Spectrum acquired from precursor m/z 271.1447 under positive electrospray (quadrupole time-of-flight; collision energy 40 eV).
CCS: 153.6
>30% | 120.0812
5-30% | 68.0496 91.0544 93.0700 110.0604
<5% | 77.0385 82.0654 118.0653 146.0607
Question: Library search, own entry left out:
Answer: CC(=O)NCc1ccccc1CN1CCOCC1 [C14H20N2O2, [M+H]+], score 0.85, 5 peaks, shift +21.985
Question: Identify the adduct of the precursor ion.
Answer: [M+H-CH3OH]+
Question: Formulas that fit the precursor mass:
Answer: C17H22N2O3 (+2.0 ppm), C14H26ClF3O (+4.0 ppm), C15H19FN6 (-6.2 ppm), C17H22F4 (-7.0 ppm), C17H25ClF2 (+7.8 ppm); 20 CHNOPSFCl formulas within 10 ppm
Question: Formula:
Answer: C17H22N2O3
Question: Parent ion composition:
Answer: C16H19N2O2+
Question: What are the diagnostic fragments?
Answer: 91.0544 = benzyl/tropylium; 77.0385 = phenyl
Question: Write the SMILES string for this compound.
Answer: COCc1ccccc1CNC(=O)CCc1c(C)noc1C
